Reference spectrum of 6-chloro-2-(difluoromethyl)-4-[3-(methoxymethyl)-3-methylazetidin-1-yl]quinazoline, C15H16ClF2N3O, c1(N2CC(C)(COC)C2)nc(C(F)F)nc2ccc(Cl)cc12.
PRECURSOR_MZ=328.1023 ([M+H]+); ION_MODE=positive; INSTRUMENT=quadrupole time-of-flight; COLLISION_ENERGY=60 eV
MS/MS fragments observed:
strong (>30%): 222.023 [C10H6ClFN3+] 163.006 [C8H4ClN2+] 242.030 [C10H7ClF2N3+] 195.012 [C9H5ClFN2+] 150.010
medium (5-30%): 168.001 167.048 187.054 60.025 214.011 194.004 [C9H4ClFN2+]
CCS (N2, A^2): 173.4
